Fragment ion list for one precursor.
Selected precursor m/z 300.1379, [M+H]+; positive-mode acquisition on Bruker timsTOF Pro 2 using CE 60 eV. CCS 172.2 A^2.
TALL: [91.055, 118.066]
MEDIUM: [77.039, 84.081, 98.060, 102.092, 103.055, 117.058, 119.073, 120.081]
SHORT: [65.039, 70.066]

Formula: C13H21N3O3S
Rdbe: 5
Smiles: CC1CN(S(=O)(=O)NCC(N)c2ccccc2)CCO1
